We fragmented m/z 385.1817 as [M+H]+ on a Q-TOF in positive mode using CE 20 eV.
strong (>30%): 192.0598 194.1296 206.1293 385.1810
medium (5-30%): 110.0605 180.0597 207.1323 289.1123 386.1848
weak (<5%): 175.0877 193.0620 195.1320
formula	C19H24N6OS
smiles	Cc1nc(NCC2CC(=O)N(C)C2c2cnn(C)c2C)c2c(C)csc2n1
